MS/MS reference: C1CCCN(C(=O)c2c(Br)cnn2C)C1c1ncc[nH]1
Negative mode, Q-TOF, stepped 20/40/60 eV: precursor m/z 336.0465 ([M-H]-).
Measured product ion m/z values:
# ABUNDANT [>30%]
176.083 [C9H10N3O-], 336.047 [C13H15BrN5O-]
# LESS ABUNDANT [5-30%]
78.919 [Br-], 158.956 [C4H4BrN2-], 131.945, 133.077 [C8H9N2-]
# LOW ABUNDANCE [<5%]
106.054 [C6H6N2-], 201.962 [C5H5BrN3O-]
Ion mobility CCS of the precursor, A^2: 163.8
